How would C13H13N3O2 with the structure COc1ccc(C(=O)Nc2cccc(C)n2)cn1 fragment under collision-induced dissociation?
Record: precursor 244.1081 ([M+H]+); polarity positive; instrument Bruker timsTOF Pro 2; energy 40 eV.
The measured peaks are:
+++, 30-100%: m/z 95.0131,108.0448 [C6H6NO+],136.0398 [C7H6NO2+]
++, 5-30%: m/z 80.0498 [C5H6N+],92.0498 [C6H6N+],93.0212 [C5H3NO+]
+, 0-5%: m/z 65.0390,68.0500 [C4H6N+],79.0185 [C5H3O+],81.0336,109.0285
Collision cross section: 154.4
